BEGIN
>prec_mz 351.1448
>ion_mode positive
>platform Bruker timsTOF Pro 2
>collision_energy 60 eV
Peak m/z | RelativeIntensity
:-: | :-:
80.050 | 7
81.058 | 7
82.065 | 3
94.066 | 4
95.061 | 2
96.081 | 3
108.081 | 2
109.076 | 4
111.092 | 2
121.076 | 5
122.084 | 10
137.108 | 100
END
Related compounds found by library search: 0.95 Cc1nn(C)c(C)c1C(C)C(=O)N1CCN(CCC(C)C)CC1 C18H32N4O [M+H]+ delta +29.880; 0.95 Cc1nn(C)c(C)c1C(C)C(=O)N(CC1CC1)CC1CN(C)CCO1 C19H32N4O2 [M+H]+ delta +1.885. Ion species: [M+H]+. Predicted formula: C14H18F4N4O2. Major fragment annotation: 137.108 C8H13N2+, 122.084 C7H10N2+, 121.076 C7H9N2+, 109.076 C6H9N2+, 80.050 C5H6N+. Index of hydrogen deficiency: 6. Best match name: 3-[(2,2,3,3-tetrafluoropropoxy)methyl]-5-[1-(1,3,5-trimethyl-1H-pyrazol-4-yl)ethyl]-1,2,4-oxadiazole. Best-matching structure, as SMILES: Cc1nn(C)c(C)c1C(C)c1nc(COCC(F)(F)C(F)F)no1.
